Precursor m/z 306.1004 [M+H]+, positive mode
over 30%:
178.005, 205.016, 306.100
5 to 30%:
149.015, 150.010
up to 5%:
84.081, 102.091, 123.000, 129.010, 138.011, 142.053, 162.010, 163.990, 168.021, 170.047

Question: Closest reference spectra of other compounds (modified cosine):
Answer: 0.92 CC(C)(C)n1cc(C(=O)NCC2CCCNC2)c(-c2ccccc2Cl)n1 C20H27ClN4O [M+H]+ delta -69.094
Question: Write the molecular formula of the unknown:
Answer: C15H16ClN3O2
Question: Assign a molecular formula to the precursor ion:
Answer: C15H17ClN3O2+
Question: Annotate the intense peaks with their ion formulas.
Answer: 205.016 C10H6ClN2O+; 102.091 C5H12NO+; 84.081 C5H10N+
Question: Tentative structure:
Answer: CCC1(O)CN(C(=O)c2cn[nH]c2-c2ccccc2Cl)C1
Question: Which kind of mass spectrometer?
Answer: Orbitrap ID-X
Question: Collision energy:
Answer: stepped or merged NCE 20/30/60
